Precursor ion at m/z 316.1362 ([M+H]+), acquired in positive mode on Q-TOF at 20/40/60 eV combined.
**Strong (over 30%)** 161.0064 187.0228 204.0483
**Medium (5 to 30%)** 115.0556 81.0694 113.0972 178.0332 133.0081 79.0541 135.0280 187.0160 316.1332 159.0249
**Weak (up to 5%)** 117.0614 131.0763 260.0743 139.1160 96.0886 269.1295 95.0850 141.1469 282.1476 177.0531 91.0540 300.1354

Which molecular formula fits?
C18H21NO2S
Enter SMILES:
CC1(C)CC(NC(=O)c2cscc2-c2ccccc2)CCO1
